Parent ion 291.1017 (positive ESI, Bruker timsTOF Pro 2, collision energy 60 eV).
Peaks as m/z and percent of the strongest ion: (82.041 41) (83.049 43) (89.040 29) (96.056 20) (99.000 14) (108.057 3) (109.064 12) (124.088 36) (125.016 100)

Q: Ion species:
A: [M+H]+
Q: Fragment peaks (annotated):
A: 125.016 C7H6Cl+; 124.088 C6H10N3+; 82.041 C3H4N3+
Q: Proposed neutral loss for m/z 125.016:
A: C7H10N4O
Q: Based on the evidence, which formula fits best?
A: C14H15ClN4O
Q: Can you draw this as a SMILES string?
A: O=C(NCc1ccc(Cl)cc1)c1nnc2n1CCCC2
Q: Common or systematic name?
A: N-[(4-chlorophenyl)methyl]-5H,6H,7H,8H-[1,2,4]triazolo[4,3-a]pyridine-3-carboxamide
